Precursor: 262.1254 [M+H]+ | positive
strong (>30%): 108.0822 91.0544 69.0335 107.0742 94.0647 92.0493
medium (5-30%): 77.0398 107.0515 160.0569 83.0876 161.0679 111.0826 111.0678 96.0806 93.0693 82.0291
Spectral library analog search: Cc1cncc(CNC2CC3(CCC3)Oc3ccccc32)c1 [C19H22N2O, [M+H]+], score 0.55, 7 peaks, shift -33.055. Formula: C12H17F2NO3. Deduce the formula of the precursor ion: C12H18F2NO3+. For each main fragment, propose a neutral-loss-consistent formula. 94.0647 C6H8N+, 91.0544 C7H7+, 69.0335 C4H5O+. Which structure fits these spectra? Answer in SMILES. O=C(C1CCOC1C(=C)C)N1CC(OC(F)F)C1. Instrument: Bruker timsTOF Pro 2. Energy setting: 60 eV. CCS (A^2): 155.4.
